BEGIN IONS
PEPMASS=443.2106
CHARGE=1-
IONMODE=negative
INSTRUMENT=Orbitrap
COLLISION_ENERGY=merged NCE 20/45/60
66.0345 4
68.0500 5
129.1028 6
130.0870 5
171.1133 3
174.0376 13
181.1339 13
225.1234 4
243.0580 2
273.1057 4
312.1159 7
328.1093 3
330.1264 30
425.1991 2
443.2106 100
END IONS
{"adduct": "[M-H]-", "neutral_mass": "444.2195", "precursor_ion": "C23H31N4O3S-", "fragments": "273.1057 C15H17N2OS-; 225.1234 C11H17N2O3-; 181.1339 C10H17N2O-; 174.0376 C10H8NS-; 130.0870 C6H12NO2-; 129.1028 C6H13N2O-; 68.0500 C4H6N-; 66.0345 C4H4N-", "formula": "C23H32N4O3S", "rdbe": "10", "groups": "amide, alcohol, primary amine, benzene ring, pyrrolidine, thiazole", "smiles": "c1(C(C)NC(=O)C2CC(O)CN2C(=O)C(N)C(C)(C)C)ccc(-c2scnc2C)cc1", "name": "E3 ligase Ligand 1A"}
